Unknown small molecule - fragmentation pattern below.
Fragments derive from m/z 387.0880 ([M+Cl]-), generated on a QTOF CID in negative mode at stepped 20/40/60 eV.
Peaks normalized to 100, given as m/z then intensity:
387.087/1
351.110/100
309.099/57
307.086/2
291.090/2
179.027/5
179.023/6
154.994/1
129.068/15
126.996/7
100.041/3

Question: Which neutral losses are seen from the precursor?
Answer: ClH (hydrogen chloride) to 351.110
Question: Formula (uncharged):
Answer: C17H21ClN2O4
Question: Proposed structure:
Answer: CC(=O)N1CC(O)CC1C(=O)NC1CCCOc2c(Cl)cccc21
